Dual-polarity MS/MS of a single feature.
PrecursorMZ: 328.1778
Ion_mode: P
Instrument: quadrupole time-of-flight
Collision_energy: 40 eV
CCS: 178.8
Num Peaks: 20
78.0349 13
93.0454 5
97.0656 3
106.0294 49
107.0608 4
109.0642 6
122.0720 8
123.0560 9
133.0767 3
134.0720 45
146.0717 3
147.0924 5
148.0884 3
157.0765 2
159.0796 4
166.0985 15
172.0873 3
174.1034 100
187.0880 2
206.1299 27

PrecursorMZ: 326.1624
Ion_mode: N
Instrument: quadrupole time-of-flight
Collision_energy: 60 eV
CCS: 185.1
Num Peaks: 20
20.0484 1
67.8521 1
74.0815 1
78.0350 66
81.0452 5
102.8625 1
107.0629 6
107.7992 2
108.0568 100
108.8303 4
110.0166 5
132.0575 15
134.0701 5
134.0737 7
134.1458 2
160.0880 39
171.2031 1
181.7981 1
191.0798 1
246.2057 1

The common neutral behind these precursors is 327.1705 from 328.1778 as [M+H]+, 327.1697 from 326.1624 as [M-H]-.
1. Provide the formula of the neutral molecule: C17H21N5O2
2. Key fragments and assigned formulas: from the [M+H]+ precursor, 206.1299 C11H16N3O+, 174.1034 C10H12N3+, 166.0985 C8H12N3O+, 134.0720 C7H8N3+, 106.0294 C6H4NO+
3. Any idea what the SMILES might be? COC1CC(CNC(=O)c2cccnc2)N(c2cc(C)ncn2)C1
